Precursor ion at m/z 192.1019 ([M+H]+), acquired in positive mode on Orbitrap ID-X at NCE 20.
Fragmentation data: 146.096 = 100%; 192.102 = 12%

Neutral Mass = 191.0946
Formula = C11H13NO2
Fragments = 146.096 C10H12N+
Groups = carboxylic acid, aniline nitrogen, benzene ring
Name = 2-methyl-1,2,3,4-tetrahydroquinoline-4-carboxylic acid
Smiles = C1(C)CC(C(=O)O)c2ccccc2N1
